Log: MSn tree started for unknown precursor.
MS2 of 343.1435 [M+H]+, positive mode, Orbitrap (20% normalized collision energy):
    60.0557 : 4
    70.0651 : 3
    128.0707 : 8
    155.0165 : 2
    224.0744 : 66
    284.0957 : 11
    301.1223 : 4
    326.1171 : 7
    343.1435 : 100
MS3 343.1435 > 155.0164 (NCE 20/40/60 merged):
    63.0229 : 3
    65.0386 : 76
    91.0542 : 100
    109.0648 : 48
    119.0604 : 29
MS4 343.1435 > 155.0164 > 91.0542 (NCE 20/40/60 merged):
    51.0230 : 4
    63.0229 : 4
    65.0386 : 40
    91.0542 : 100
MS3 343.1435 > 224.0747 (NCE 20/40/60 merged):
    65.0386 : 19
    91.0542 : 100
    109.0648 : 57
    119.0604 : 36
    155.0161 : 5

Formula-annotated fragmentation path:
C14H23N4O4S+ -(C7H16N4O2)-> C7H7O2S+ -(O2S)-> C7H7+
C14H23N4O4S+ -(C3H9N3O2)-> C11H14NO2S+
Q: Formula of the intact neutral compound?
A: C14H22N4O4S
Q: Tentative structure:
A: COC(=O)C(CCCN=C(N)N)NS(=O)(=O)c1ccc(C)cc1
Q: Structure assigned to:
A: Tame
